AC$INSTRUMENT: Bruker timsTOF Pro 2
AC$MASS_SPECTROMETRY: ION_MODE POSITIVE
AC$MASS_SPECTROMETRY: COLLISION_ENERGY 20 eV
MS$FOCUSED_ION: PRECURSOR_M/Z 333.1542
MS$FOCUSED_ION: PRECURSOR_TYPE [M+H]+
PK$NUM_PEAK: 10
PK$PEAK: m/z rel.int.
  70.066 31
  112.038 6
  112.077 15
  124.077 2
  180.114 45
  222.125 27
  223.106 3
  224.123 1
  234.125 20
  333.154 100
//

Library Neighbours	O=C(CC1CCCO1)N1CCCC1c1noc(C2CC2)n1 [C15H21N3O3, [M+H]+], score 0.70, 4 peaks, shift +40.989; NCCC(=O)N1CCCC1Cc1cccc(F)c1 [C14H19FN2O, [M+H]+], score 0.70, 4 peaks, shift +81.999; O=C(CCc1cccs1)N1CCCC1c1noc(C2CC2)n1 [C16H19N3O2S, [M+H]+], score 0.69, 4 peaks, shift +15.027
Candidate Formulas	C12H24F3N2O3P (-2.2 ppm), C14H19F3N4O2 (+2.7 ppm), C14H28ClF2O2P (-4.3 ppm), C8H22ClFN8O3 (-5.5 ppm), C12H27F2N2O2PS (-8.9 ppm); 49 CHNOPSFCl formulas within 10 ppm
Formula	C14H19F3N4O2
Precursor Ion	C14H20F3N4O2+
Name	1-[2-(5-cyclopropyl-1,2,4-oxadiazol-3-yl)pyrrolidin-1-yl]-3-[(2,2,2-trifluoroethyl)amino]propan-1-one
Smiles	O=C(CCNCC(F)(F)F)N1CCCC1c1noc(C2CC2)n1
